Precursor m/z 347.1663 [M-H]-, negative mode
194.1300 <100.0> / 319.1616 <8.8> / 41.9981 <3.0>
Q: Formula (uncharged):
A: C16H24N6OS
Q: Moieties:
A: amide, thiazole
Q: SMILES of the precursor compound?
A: n1c(C)csc1CCNC(=O)CC1(Cn2cnnn2)CCCCC1
Q: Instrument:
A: Orbitrap ID-X
Q: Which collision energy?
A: NCE 15
